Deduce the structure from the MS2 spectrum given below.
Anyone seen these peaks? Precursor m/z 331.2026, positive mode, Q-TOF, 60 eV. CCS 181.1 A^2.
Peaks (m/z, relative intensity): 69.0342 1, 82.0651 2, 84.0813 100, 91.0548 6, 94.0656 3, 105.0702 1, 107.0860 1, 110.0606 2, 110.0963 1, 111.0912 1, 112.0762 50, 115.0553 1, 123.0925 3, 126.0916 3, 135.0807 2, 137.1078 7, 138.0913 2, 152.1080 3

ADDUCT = [M+H]+
FRAGMENTS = 137.1078 C8H13N2+; 126.0916 C7H12NO+; 123.0925 C7H11N2+; 112.0762 C6H10NO+; 91.0548 C7H7+; 84.0813 C5H10N+
DIAGNOSTIC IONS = 84.0813 = tetrahydropyridinium (piperidine type)
FORMULA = C19H26N2O3
RDBE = 8
SMILES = Cc1ccc(OCCNC(=O)C2CCCN(C(=O)C3CC3)C2)cc1
